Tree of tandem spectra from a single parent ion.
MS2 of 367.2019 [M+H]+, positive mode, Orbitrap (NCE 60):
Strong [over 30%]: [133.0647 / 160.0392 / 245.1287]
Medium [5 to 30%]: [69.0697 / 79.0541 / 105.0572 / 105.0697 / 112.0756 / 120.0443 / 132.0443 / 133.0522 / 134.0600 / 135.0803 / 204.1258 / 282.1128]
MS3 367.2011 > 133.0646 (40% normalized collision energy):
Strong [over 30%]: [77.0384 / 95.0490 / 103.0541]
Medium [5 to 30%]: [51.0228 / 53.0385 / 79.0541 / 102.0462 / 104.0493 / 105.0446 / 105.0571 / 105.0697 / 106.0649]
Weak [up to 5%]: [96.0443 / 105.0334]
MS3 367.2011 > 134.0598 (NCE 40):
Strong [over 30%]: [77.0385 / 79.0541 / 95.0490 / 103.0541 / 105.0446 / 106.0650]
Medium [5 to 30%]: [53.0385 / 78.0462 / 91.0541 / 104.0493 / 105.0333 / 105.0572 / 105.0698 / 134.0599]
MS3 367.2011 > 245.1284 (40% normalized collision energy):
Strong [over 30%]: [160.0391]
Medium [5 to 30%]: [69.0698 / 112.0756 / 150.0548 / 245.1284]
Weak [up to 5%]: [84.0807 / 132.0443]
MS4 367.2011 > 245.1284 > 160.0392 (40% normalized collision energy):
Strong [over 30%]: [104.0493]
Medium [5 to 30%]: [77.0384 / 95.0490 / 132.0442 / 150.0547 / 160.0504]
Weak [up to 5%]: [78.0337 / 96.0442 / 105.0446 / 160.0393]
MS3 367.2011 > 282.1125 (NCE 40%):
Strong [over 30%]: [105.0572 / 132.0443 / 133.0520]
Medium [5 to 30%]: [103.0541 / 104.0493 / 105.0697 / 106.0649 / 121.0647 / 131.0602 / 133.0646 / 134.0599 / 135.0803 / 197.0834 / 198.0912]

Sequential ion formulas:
C22H27N2O3+ -(C13H18N2O2)-> C9H9O+
C22H27N2O3+ -(C14H19NO2)-> C8H8NO+
C22H27N2O3+ -(C8H10O)-> C14H17N2O2+ -(C5H11N)-> C9H6NO2+
C22H27N2O3+ -(C5H11N)-> C17H16NO3+
formula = C22H26N2O3
smiles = CCc1cccc(OCC(=O)Nc2cccc(C(=O)N3CCCCC3)c2)c1
